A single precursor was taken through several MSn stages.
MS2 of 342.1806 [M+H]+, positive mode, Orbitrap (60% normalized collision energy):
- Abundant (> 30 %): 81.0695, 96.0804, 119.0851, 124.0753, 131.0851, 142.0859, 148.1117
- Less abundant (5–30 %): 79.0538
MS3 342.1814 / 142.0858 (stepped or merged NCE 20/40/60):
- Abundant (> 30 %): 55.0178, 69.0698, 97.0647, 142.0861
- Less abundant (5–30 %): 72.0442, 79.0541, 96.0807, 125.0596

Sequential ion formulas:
C19H24N3O3+, minus C12H12N2O gives C7H12NO2+
1. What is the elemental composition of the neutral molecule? C19H23N3O3
2. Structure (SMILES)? Cc1cccc2c1CCN(C(=O)C1CCC3(CC1)NC(=O)NC3=O)C2
